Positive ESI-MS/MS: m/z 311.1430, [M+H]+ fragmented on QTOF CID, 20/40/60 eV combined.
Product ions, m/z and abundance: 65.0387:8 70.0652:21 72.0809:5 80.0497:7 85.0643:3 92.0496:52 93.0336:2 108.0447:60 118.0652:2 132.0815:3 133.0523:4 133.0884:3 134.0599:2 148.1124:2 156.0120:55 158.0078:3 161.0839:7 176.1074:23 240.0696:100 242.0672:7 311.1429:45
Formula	C15H22N2O3S
Groups	amide; sulfonamide; benzene ring; pyrrolidine
Name	3-methyl-N-[4-(pyrrolidine-1-sulfonyl)phenyl]butanamide
Smiles	CC(C)CC(=O)Nc1ccc(S(=O)(=O)N2CCCC2)cc1
